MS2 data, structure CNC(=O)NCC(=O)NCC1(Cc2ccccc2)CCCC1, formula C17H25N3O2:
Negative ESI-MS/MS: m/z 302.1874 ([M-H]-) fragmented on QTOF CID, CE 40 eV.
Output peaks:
- MAJOR: 245.167
- MODERATE: 246.166 73.041
- MINOR: 187.098 153.103
